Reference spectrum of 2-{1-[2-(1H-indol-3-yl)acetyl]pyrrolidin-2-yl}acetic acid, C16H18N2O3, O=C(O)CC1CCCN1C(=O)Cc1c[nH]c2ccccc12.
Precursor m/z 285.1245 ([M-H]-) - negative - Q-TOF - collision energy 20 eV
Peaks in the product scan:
High:
128.0709
Mid:
130.0668 156.0480 241.1366 285.1279
